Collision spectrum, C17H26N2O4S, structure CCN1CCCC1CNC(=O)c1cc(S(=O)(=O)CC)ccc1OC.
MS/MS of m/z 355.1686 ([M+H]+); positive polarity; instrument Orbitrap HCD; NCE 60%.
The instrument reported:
strong (>30%): 84.080 [C5H10N+] 112.112 [C7H14N+] 227.038 [C10H11O4S+]
medium (5-30%): 58.065 [C3H8N+] 98.096 [C6H12N+] 134.036 [C8H6O2+] 199.006 [C8H7O4S+]
